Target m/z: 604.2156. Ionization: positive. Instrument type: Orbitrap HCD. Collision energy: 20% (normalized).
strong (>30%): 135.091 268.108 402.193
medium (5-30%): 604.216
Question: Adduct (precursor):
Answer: [M+H]+
Question: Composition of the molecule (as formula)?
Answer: C32H28F3N5O4
Question: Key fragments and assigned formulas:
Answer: 402.193 C23H24N5O2+; 268.108 C15H14N3O2+; 135.091 C8H11N2+
Question: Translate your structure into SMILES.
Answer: CCOc1ccc(-n2c(C(C)N(Cc3cccnc3)C(=O)Cc3ccc(OC(F)(F)F)cc3)nc3ncccc3c2=O)cc1
